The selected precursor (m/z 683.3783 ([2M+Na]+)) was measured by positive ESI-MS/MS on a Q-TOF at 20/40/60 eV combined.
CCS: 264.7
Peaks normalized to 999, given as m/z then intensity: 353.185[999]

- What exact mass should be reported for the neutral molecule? 330.1943
- Molecular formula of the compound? C19H26N2O3
- Product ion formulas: 353.185 C19H26N2NaO3+
